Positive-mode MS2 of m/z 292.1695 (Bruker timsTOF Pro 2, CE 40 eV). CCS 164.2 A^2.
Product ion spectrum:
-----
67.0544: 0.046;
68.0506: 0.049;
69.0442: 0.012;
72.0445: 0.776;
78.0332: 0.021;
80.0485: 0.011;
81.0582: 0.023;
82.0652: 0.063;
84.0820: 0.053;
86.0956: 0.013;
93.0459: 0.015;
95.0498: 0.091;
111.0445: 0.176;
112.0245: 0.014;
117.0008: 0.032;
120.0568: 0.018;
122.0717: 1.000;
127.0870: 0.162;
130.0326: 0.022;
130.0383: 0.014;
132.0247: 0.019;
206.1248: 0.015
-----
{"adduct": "[M+H]+", "formula": "C12H25N3O3S", "smiles": "CC(C)CS(=O)(=O)N1CCC(NC(=O)N(C)C)CC1"}
